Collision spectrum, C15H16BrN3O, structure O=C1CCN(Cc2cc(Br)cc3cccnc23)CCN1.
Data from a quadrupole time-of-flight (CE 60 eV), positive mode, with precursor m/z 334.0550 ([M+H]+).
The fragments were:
<masses>98.0603 114.0467 140.0499 141.0578 219.9762</masses>
<heights>3 11 11 100 31</heights>
CCS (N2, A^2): 165.0
